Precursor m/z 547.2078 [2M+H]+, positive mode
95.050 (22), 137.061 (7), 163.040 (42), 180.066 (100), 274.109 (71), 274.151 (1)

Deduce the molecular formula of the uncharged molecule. C15H15NO4
Proposed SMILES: O=C(NCCc1ccco1)c1ccc2c(c1)OCCO2
Which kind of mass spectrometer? Bruker timsTOF Pro 2
Collision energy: 40 eV
CCS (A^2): 225.6
